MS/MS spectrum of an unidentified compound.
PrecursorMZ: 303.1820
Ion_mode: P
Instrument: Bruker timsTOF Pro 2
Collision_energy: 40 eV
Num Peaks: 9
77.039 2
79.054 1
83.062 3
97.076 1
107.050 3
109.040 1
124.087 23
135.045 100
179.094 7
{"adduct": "[M+H]+", "precursor_ion": "C16H23N4O2+", "diagnostic_ions": "77.039 = phenyl", "formula": "C16H22N4O2", "rdbe": "8", "groups": "amide, phenol, tertiary amine, benzene ring, pyrazole", "name": "N-[2-(dimethylamino)-2-(1-methyl-1H-pyrazol-4-yl)ethyl]-2-hydroxy-4-methylbenzamide", "smiles": "CN(C)C(CNC(=O)c1ccc(C)cc1O)c1cnn(C)c1"}
